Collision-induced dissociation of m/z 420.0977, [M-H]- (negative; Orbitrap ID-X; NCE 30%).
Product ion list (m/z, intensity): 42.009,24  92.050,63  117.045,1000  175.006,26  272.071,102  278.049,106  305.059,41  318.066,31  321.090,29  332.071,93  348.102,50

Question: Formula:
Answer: C20H16ClN7O2
Question: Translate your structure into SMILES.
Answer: CN(CC(=O)O)c1ncc(-c2nnnn2-c2ccccc2)c(-c2ccc(Cl)cc2)n1
